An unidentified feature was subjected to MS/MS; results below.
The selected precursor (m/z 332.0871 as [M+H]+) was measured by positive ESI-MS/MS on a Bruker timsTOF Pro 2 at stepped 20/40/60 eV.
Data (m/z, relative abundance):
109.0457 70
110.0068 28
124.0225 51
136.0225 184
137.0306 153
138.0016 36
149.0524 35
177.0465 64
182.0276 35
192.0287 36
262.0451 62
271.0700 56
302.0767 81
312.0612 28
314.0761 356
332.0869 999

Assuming [M+H]+, what neutral mass results? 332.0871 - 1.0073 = 331.0798 Da.
Against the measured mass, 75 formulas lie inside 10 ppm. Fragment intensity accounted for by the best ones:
C17H18NO2PS +0.7 ppm, 92%
C13H15F2N3O3S -1.2 ppm, 91%
C16H14FN3O2S +2.3 ppm, 97%
Result: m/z 109.0457 explained (C7H6F+, C16H14FN3O2S); not explained (C17H18NO2PS).
Top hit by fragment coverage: C16H14FN3O2S [+2.3 ppm, RDBE 11]
Formulas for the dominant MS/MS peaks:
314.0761 C16H13FN3OS+, loss of water (H2O)
302.0767 C15H13FN3OS+, loss of formaldehyde (CH2O)
262.0451 C12H9FN3OS+, loss of C4H6O
177.0465 C9H6FN2O+, loss of C7H9NOS
149.0524 C8H6FN2+, loss of C8H9NO2S
109.0457 C7H6F+, loss of C9H9N3O2S; fluorobenzyl
Give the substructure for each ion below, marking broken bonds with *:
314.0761 *CCCC(*)c1ncc(-c2nc(-c3ccc(F)c(C)c3)no2)s1
302.0767 *CCC(*)c1ncc(-c2nc(-c3ccc(F)c(C)c3)no2)s1
262.0451 *c1ncc(-c2nc(-c3ccc(F)c(C)c3)no2)s1
177.0465 *c1nc(-c2ccc(F)c(C)c2)no1
Verdict: 3-(4-fluoro-3-methylphenyl)-5-[2-(oxolan-2-yl)-1,3-thiazol-5-yl]-1,2,4-oxadiazole, formula C16H14FN3O2S, SMILES n1oc(-c2cnc(C3CCCO3)s2)nc1-c1ccc(F)c(C)c1.
